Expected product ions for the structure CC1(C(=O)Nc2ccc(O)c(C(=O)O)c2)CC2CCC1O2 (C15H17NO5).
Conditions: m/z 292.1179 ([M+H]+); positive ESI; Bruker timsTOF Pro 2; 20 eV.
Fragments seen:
m/z=67.055 | I=4 | ann=C5H7+ / m/z=83.086 | I=4 | ann=C6H11+ / m/z=93.070 | I=10 | ann=C7H9+ / m/z=95.086 | I=17 | ann=C7H11+
m/z=111.081 | I=81 | ann=C7H11O+ / m/z=134.024 | I=3 | ann=C7H4NO2+ / m/z=136.040 | I=6 | ann=C7H6NO2+ / m/z=139.076 | I=10 | ann=C8H11O2+
m/z=152.035 | I=6 | ann=C7H6NO3+ / m/z=154.051 | I=3 | ann=C7H8NO3+ / m/z=162.020 | I=2 | ann=C8H4NO3+ / m/z=180.030 | I=10 | ann=C8H6NO4+
m/z=192.065 | I=3 | ann=C10H10NO3+ / m/z=246.113 | I=3 | ann=C14H16NO3+ / m/z=256.097 | I=3 | ann=C15H14NO3+ / m/z=274.108 | I=37 | ann=C15H16NO4+
m/z=292.118 | I=100 | ann=C15H18NO5+
